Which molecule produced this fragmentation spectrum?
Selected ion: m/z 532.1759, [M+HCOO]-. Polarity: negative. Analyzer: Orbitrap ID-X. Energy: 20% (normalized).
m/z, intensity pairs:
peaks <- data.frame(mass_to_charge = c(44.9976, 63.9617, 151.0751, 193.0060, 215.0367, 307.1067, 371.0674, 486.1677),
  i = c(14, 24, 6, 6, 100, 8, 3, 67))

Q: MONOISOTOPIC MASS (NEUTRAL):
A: 487.1777
Q: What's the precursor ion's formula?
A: C25H30N3O8S-
Q: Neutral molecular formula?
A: C24H29N3O6S
Q: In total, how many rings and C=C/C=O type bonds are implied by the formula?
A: 12
Q: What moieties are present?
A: amide, sulfone, methoxy, benzene ring, morpholine, imidazole
Q: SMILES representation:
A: COc1cc(CS(=O)(=O)c2nc3ccccc3n2CC(=O)N2CC(C)OC(C)C2)cc(OC)c1
